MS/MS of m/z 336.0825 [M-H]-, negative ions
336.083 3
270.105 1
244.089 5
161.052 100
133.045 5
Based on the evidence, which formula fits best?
C15H16FN3O3S
Q: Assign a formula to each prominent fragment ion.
244.089 C13H11FN3O-, 161.052 C9H6FN2-
Total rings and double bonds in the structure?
9
Inferred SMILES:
O=C(NCC1CCS(=O)(=O)C1)c1c[nH]nc1-c1ccc(F)cc1
MS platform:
Bruker timsTOF Pro 2
Collision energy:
40 eV
Collision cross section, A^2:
203.8
